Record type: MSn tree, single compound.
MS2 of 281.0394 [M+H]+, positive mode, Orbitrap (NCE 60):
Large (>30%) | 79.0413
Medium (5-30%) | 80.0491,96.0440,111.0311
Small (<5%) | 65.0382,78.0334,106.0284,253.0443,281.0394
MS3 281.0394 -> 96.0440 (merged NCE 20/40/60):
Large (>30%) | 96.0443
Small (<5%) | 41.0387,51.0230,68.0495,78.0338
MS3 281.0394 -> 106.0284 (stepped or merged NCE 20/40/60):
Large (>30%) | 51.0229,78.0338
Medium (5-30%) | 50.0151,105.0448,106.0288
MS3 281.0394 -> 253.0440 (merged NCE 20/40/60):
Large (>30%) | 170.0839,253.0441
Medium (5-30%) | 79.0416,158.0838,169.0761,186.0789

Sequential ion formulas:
C12H10FN2O3S+ -(C6H6FNO2S)-> C6H4NO+
C12H10FN2O3S+ -(CO)-> C11H10FN2O2S+
formula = C12H9FN2O3S
smiles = O=C(Nc1ccc(S(=O)(=O)F)cc1)c1ccncc1
